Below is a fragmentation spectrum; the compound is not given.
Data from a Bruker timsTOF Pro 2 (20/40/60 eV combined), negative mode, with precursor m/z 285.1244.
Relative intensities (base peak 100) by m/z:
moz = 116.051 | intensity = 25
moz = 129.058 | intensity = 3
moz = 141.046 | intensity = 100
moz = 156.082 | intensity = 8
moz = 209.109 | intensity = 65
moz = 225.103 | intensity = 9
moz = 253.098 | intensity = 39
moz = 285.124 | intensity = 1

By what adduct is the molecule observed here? [M-H]-
Top-ranked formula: C16H18N2O3
Proposed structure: C1CCC(NC(=O)c2cccc3cc[nH]c23)(C(=O)OC)C1
